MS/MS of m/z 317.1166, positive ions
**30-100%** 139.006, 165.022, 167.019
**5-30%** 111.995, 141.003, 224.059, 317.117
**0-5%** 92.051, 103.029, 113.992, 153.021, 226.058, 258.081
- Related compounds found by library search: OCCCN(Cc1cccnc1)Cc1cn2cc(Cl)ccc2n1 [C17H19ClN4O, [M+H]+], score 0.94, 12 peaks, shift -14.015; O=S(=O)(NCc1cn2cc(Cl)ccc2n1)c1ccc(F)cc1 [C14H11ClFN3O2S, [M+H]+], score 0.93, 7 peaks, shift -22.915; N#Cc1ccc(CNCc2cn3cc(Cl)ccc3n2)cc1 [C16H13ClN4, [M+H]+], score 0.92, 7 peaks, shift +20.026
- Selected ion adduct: [M+H]+
- Computed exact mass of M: 316.1091
- Anyone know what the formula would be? C16H17ClN4O
- Which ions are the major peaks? 224.059 C10H11ClN3O+, 165.022 C8H6ClN2+
- Proposed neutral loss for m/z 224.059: C6H7N
- Structure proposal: c1c(CN(CCO)Cc2cccnc2)nc2ccc(Cl)cn12
- Which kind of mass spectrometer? Bruker timsTOF Pro 2
- Which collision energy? stepped 20/40/60 eV
- Collision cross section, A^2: 168.6
